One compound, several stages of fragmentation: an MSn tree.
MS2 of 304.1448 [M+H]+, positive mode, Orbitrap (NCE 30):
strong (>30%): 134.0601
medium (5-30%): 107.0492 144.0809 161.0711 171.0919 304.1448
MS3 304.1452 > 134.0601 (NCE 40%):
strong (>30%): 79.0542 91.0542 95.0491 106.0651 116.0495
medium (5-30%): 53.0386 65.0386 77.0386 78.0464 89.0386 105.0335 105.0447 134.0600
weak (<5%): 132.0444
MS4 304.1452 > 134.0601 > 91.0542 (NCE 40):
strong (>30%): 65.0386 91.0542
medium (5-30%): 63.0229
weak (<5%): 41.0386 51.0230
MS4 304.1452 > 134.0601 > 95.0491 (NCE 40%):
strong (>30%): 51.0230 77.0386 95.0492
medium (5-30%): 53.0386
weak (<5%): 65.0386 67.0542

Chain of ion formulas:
C19H18N3O+ -(C11H10N2)-> C8H8NO+ -(CHNO)-> C7H7+
C19H18N3O+ -(C11H10N2)-> C8H8NO+ -(C2HN)-> C6H7O+
Formula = C19H17N3O
Np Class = Alkaloids > Anthranilic acid alkaloids > Benzodiazepine alkaloids
Name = Evodiamine
Smiles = CN1c2ccccc2C(=O)N2CCc3c([nH]c4ccccc34)C21
